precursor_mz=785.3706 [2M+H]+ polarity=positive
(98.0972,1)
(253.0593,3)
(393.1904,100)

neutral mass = 392.1824
formula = C20H23F3N4O
precursor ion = C40H47F6N8O2+
smiles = CN1C2CCC1CN(C(=O)c1ccc(Cn3ccc(C(F)(F)F)n3)cc1)CC2
name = 9-methyl-3-(4-{[3-(trifluoromethyl)-1H-pyrazol-1-yl]methyl}benzoyl)-3,9-diazabicyclo[4.2.1]nonane
instrument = Bruker timsTOF Pro 2
collision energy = stepped 20/40/60 eV
ccs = 262.9
